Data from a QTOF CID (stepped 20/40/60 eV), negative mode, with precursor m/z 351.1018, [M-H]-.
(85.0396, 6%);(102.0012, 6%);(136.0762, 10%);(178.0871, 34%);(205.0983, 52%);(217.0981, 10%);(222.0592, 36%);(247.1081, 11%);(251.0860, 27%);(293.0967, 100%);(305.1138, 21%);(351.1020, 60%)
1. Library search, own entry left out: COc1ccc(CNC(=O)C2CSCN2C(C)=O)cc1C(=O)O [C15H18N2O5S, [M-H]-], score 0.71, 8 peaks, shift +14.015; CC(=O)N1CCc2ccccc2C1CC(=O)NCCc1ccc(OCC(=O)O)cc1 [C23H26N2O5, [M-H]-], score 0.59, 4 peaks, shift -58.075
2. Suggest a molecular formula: C16H20N2O5S
3. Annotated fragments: 293.0967 C14H17N2O3S-, 251.0860 C12H15N2O2S-, 222.0592 C11H12NO2S-, 205.0983 C11H13N2O2-, 178.0871 C10H12NO2-
4. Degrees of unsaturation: 8
5. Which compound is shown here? 2-(4-{2-[(3-acetyl-1,3-thiazolidin-4-yl)formamido]ethyl}phenoxy)acetic acid
6. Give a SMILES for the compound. CC(=O)N1CSCC1C(=O)NCCc1ccc(OCC(=O)O)cc1
